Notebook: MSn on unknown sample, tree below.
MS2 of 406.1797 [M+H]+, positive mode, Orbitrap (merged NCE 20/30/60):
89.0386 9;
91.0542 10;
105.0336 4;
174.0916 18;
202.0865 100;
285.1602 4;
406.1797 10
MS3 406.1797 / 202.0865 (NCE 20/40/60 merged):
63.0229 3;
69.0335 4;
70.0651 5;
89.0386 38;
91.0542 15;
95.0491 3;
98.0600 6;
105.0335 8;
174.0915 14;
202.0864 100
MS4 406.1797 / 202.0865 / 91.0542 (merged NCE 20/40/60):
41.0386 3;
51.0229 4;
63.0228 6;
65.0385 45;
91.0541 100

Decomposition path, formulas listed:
C20H28N3O4S+, minus C8H16N2O2S gives C12H12NO2+, minus C5H5NO2 gives C7H7+
Question: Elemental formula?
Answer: C20H27N3O4S
Question: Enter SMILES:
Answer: O=C1CCCN1Cc1ccc(C(=O)N2CCCC(N3CCCS3(=O)=O)C2)cc1
